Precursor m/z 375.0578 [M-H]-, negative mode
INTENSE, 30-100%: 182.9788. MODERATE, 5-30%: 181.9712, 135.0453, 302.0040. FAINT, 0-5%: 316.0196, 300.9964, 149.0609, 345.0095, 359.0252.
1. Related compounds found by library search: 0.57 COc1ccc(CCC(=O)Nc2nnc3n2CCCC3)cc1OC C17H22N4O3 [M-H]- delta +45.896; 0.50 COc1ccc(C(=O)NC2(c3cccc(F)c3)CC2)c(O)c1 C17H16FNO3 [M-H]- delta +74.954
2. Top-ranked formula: C18H17ClN2O3S
3. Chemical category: Methoxybenzenes
4. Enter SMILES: COc1ccc(CCC(=O)Nc2nc3ccc(Cl)cc3s2)cc1OC
5. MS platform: Orbitrap ID-X
6. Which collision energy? NCE 45%
